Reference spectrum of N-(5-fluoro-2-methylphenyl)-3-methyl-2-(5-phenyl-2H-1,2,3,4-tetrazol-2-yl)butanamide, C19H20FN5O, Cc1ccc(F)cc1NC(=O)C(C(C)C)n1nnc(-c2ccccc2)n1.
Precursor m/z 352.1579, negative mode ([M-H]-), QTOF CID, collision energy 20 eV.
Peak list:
peak 68.051 I=6 "C4H6N-", peak 117.046 I=12, peak 124.057 I=6 "C7H7FN-", peak 145.052 I=100 "C7H5N4-", peak 161.097 I=7, peak 201.115 I=11 "C11H13N4-", peak 212.086 I=2, peak 219.094 I=7
peak 221.111 I=6, peak 296.146 I=2, peak 324.152 I=19, peak 352.159 I=90 "C19H19FN5O-"
